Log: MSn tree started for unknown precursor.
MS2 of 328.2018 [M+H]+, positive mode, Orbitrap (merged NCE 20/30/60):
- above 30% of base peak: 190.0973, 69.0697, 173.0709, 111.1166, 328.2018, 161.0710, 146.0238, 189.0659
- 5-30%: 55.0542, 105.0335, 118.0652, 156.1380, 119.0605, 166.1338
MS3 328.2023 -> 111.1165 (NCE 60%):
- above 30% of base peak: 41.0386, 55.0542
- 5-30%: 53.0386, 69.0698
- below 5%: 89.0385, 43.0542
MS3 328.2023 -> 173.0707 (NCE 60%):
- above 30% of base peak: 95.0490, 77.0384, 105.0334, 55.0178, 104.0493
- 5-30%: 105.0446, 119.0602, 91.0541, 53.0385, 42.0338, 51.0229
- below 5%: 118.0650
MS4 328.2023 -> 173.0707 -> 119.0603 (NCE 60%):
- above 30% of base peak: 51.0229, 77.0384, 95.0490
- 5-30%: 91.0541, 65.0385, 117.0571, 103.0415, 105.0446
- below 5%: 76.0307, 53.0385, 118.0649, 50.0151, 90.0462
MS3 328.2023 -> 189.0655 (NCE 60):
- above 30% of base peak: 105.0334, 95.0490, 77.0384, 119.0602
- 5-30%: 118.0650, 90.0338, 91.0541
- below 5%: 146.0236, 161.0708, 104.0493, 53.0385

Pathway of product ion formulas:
C19H26N3O2+ -(C11H11N3O2)-> C8H15+
C19H26N3O2+ -(C9H17NO)-> C10H9N2O+ -(C3H2O)-> C7H7N2+
C19H26N3O2+ -(C9H17N)-> C10H9N2O2+
Formula	C19H25N3O2
Smiles	CC1(C)CCC(C(=O)NCCc2nnc(-c3ccccc3)o2)CC1
